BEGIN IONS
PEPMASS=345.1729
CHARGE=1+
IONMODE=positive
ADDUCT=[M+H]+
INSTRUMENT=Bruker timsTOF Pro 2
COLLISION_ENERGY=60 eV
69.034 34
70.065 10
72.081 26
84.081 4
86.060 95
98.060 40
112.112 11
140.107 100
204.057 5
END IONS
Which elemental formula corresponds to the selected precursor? C18H22FN4O2+. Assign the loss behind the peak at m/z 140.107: C10H8FN3O. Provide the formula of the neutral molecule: C18H21FN4O2. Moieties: amide, lactam, benzene ring, pyrazole, aryl fluoride. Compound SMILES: CC(C)C(C(=O)Nc1ccc(-n2cccn2)c(F)c1)N1CCCC1=O.
